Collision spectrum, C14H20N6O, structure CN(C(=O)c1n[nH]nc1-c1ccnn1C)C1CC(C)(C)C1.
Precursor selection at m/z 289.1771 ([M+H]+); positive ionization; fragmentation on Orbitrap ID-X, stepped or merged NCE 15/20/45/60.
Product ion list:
'289.177': 100 C14H21N6O+
'207.099': 36 C8H11N6O+
'176.057': 9 C7H6N5O+
'108.056': 4
'95.061': 2
'93.045': 4
'83.085': 5 C6H11+
'79.029': 2 C4H3N2+
'58.065': 2 C3H8N+
'55.054': 40 C4H7+
